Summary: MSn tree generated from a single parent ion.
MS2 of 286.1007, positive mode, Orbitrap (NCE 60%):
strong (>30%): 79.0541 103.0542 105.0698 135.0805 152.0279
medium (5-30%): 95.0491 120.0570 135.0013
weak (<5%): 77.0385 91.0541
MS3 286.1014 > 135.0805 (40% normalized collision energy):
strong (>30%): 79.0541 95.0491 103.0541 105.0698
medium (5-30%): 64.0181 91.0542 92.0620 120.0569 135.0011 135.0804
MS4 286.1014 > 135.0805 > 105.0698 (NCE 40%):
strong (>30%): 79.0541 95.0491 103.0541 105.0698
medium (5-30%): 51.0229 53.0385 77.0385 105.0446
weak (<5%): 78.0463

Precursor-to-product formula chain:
C15H16N3OS+ -(C6H5N3S)-> C9H11O+ -(CH2O)-> C8H9+
Question: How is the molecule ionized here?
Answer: [M+H]+
Question: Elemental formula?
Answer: C15H15N3OS
Question: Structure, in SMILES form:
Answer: COc1ccc(C(C)Nc2ncnc3sccc23)cc1
